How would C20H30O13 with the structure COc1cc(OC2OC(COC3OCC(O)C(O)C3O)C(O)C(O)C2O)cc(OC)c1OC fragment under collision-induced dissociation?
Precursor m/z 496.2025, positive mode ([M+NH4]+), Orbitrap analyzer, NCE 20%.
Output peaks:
#m/z, intensity
185.0812, 100
209.0814, 26
281.1028, 23
227.0920, 23
133.0498, 11
115.0391, 9
299.1134, 7
251.0918, 5
197.0813, 4
311.1131, 4
317.1238, 4
